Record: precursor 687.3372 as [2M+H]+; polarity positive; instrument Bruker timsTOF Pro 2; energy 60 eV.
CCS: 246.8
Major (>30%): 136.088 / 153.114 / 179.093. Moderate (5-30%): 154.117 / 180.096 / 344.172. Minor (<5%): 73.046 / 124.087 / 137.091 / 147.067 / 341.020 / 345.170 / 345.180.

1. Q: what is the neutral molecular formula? C17H21N5O3
2. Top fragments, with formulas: 344.172 C17H22N5O3+, 179.093 C8H11N4O+, 153.114 C7H13N4+, 136.088 C7H10N3+
3. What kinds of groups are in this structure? urea, benzene ring
4. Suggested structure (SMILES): O=C(NCc1nnc2n1CCCC2)NCC1COc2ccccc2O1
